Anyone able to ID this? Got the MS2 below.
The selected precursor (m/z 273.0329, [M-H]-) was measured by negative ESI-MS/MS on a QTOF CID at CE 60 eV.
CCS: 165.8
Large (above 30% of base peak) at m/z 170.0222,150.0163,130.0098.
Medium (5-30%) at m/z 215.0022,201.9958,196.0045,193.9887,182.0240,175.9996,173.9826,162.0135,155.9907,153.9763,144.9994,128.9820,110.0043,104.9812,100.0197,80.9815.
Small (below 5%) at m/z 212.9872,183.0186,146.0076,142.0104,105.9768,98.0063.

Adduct [M-H]- -> M = 273.0329 + 1.0073 = 274.0402 Da
Accurate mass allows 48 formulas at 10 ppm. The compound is C11H9F3N2OS (+5.1 ppm, 7 rings plus double bonds).
Here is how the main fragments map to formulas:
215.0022 C9H4F3NS-, loss of C2H4NO
201.9958 C8H3F3NS-, loss of C3H5NO
193.9887 C9H2F2NS-, loss of C2H6FNO
170.0222 C8H3F3N-, loss of C3H5NOS
155.9907 C9H2NS-, loss of C2H6F3NO
150.0163 C8H2F2N-, loss of C3H6FNOS
144.9994 C8H3NS-, loss of C3H5F3NO
130.0098 C8HFN-, loss of C3H7F2NOS
100.0197 C7H2N-, loss of C4H6F3NOS
Pretty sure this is C(Sc1ccc(C#N)c(C(F)(F)F)c1)C(=O)NC - formula checks out as C11H9F3N2OS.
